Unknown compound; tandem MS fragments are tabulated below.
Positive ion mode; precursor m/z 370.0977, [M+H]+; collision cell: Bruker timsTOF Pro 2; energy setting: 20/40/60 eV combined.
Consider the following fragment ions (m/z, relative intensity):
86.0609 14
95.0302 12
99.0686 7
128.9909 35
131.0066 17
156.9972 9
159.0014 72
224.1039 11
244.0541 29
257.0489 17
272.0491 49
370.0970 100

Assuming [M+H]+, subtracting the adduct gives 370.0977 - 1.0073 = 369.0904 Da for the neutral.
129 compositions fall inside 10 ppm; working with C16H17ClFN3O4 (+3.4 ppm; RDBE 9).
Observed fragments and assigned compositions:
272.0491 C12H12ClFNO3+, loss of C4H6N2O
244.0541 C11H12ClFNO2+, loss of C5H6N2O2
159.0014 C7H5ClFO+, loss of C9H13N3O3
131.0066 C6H5ClF+, loss of C10H13N3O4
128.9909 C6H3ClF+, loss of C10H15N3O4
99.0686 C5H9NO+, loss of C11H9ClFN2O3
95.0302 C6H4F+, loss of C10H14ClN3O4
86.0609 C4H8NO+, loss of C12H10ClFN2O3
Answer: C16H17ClFN3O4, CCc1nnc(C2CC(O)CN2C(=O)COc2ccc(F)c(Cl)c2)o1
